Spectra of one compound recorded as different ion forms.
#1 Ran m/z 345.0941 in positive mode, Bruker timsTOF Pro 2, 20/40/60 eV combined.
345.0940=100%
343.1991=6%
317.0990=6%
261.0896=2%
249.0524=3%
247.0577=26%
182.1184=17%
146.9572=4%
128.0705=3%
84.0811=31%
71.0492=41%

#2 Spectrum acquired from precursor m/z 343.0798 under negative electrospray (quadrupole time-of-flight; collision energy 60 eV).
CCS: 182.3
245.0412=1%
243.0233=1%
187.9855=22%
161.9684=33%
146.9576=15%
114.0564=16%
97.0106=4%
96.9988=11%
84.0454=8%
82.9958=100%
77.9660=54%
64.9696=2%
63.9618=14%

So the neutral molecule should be 344.0868 from 345.0941 as [M+H]+; 344.0871 from 343.0798 as [M-H]-.
{"formula": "C14H20N2O4S2", "fragments": "from the [M+H]+ precursor, 317.0990 C13H21N2O3S2+, 247.0577 C9H15N2O2S2+, 182.1184 C10H16NO2+, 84.0811 C5H10N+, 71.0492 C4H7O+", "smiles": "O=S(=O)(NC1CCN(C(=O)C2CCCO2)CC1)c1cccs1"}
